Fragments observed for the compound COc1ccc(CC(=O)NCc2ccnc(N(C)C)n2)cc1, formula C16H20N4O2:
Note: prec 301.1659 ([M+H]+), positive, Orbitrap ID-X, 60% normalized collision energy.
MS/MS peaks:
m=44.049;h=4 [C2H6N+], m=83.060;h=2, m=91.054;h=3 [C7H7+], m=121.065;h=100 [C8H9O+], m=124.087;h=6 [C6H10N3+], m=136.087;h=21 [C7H10N3+], m=137.082;h=9 [C6H9N4+], m=151.098;h=3 [C7H11N4+], m=152.106;h=37 [C7H12N4+], m=153.113;h=19 [C7H13N4+]
